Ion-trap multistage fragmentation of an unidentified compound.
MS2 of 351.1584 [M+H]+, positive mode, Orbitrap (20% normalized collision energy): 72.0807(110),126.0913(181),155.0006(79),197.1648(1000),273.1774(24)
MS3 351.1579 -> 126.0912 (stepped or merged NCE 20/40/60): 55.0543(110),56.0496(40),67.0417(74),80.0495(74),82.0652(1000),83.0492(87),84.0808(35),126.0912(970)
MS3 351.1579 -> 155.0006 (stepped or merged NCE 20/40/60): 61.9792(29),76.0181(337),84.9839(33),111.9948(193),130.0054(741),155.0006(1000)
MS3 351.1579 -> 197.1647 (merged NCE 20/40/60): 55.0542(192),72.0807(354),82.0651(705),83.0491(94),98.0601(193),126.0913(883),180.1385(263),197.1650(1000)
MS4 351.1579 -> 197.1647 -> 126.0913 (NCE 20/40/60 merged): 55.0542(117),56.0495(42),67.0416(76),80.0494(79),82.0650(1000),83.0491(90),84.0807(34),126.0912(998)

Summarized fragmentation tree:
C17H24ClN4O2+ -(C10H12ClN3O)-> C7H12NO+
C17H24ClN4O2+ -(C11H20N2O)-> C6H4ClN2O+
C17H24ClN4O2+ -(C6H3ClN2O)-> C11H21N2O+ -(C4H9N)-> C7H12NO+
Formula	C17H23ClN4O2
Smiles	O=C(CC1CCN(C(=O)Nc2cc(Cl)ccn2)CC1)N1CCCC1
